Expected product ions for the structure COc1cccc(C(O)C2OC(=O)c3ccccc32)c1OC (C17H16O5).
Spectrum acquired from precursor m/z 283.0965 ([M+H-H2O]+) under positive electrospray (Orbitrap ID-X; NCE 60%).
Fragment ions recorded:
(152.0616; 0.67) (165.0696; 0.97) (166.0776; 0.26) (180.0567; 1.00) (181.0646; 0.73) (194.0721; 0.40)[C14H10O+] (195.0801; 0.54)[C14H11O+] (197.0595; 0.47) (207.0437; 0.25)[C14H7O2+] (208.0521; 0.40)[C14H8O2+] (224.0832; 0.33)[C15H12O2+] (225.0545; 0.36)[C14H9O3+]
